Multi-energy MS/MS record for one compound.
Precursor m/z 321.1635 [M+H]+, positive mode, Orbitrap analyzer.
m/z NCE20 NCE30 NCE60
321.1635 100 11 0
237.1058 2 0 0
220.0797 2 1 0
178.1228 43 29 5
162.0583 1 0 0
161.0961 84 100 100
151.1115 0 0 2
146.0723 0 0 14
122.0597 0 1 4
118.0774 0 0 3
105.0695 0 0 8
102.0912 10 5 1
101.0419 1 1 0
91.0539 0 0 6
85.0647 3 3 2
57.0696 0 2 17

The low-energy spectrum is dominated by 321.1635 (C17H25N2O2S+), the high-energy spectrum by 161.0961 (C11H13O+).
Fragments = 178.1228 C11H16NO+; 161.0961 C11H13O+; 146.0723 C10H10O+; 57.0696 C4H9+
Formula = C17H24N2O2S
Smiles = CC(C)(C)c1ccc(C(=O)NC(=S)NCC2CCCO2)cc1
